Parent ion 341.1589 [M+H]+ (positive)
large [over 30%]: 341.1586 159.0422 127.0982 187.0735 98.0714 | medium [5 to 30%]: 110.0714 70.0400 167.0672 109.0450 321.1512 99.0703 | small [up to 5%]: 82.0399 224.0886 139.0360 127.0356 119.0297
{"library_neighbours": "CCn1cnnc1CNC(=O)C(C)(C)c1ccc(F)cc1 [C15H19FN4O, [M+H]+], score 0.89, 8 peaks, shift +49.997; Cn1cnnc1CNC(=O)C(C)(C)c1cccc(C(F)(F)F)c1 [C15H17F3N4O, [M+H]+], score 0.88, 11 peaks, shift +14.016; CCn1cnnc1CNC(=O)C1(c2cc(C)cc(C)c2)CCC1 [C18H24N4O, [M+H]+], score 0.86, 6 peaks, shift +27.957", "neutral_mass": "340.1511", "formula": "C16H19F3N4O", "fragments": "321.1512 C16H19F2N4O+, 187.0735 C10H10F3+, 167.0672 C10H9F2+, 127.0982 C5H11N4+, 110.0714 C5H8N3+, 109.0450 C7H6F+, 98.0714 C4H8N3+, 70.0400 C2H4N3+", "neutral_losses": "FH (hydrogen fluoride) to 321.1512", "smiles": "CCn1cnnc1CNC(=O)C(C)(C)c1cccc(C(F)(F)F)c1", "name": "N-[(4-ethyl-4H-1,2,4-triazol-3-yl)methyl]-2-methyl-2-[3-(trifluoromethyl)phenyl]propanamide", "instrument": "Bruker timsTOF Pro 2", "collision_energy": "20/40/60 eV combined", "ccs": "175.2"}
